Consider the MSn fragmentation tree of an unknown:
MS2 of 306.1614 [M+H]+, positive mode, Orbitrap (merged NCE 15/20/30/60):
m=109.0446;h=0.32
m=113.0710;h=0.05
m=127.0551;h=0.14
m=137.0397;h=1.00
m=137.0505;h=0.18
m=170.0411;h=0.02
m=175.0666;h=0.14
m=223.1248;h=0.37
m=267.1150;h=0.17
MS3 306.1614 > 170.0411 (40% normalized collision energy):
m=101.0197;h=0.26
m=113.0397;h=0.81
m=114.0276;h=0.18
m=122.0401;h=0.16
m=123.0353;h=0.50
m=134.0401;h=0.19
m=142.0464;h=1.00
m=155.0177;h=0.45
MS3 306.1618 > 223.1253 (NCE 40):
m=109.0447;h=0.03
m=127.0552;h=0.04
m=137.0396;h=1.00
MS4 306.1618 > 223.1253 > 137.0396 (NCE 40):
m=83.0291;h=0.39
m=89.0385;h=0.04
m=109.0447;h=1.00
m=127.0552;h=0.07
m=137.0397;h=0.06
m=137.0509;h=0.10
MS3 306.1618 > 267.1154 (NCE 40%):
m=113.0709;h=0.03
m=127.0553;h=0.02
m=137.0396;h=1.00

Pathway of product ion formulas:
C16H21FN3O2+ -(C4H5NO)-> C12H16FN2O+ -(C4H10N2)-> C8H6FO+
C16H21FN3O2+ -(H7O2)-> C16H14FN3+
Elemental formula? C16H20FN3O2. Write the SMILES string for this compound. Cc1ccc(C(=O)N2CCN(C(=O)NC3CC3)CC2)cc1F.
